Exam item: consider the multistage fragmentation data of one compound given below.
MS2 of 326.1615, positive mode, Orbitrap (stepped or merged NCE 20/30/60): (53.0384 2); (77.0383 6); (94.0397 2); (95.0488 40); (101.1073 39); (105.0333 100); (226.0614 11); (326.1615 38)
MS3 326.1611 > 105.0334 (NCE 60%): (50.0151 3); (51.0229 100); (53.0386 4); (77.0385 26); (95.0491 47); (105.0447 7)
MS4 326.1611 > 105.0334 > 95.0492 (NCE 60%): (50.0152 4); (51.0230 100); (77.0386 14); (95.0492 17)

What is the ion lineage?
C17H20N5O2+ -(C10H15N5O)-> C7H5O+
1. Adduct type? [M+H]+
2. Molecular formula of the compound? C17H19N5O2
3. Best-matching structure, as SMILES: Nc1nccnc1C(=O)N1CCCN(C(=O)c2ccccc2)CC1
